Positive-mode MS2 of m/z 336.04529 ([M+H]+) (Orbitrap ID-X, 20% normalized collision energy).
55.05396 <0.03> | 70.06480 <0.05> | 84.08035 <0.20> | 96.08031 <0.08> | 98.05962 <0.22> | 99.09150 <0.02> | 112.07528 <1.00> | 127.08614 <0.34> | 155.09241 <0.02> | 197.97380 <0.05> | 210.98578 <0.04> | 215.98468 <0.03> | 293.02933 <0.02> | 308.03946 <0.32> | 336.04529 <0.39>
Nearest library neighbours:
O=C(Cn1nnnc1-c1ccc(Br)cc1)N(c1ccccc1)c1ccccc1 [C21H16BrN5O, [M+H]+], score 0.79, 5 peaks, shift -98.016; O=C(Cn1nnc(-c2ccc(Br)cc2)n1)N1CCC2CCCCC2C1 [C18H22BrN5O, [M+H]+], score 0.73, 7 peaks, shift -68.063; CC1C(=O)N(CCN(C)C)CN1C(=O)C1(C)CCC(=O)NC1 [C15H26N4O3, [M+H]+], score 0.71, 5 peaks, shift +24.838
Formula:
C13H14BrN5O
Write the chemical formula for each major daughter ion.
112.07528 C6H10NO+; 98.05962 C5H8NO+; 96.08031 C6H10N+; 84.08035 C5H10N+; 70.06480 C4H8N+
Structure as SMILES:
O=C(Cn1nnc(-c2ccc(Br)cc2)n1)N1CCCC1
Compound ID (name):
5-(4-bromophenyl)-2-[2-oxo-2-(1-pyrrolidinyl)ethyl]-2H-tetraazole
